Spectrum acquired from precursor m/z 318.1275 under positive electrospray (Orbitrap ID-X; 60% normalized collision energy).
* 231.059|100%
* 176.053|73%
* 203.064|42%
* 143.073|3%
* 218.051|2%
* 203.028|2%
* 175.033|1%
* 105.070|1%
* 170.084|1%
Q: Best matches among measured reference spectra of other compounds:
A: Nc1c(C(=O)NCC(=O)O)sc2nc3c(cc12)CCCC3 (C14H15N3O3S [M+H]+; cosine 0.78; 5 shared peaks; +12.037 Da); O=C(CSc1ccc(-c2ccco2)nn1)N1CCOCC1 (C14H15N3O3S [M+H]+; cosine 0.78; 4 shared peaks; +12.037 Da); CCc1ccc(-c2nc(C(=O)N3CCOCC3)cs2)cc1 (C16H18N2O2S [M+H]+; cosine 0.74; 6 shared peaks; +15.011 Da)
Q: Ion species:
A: [M+H]+
Q: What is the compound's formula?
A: C16H19N3O2S
Q: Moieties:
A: amide; pyridine; morpholine; thiophene
Q: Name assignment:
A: (2-amino-5,6,7,8-tetrahydro[1]benzothieno[2,3-b]pyridin-3-yl)(morpholin-4-yl)methanone
Q: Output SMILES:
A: C(=O)(c1cc2c3c(sc2nc1N)CCCC3)N1CCOCC1
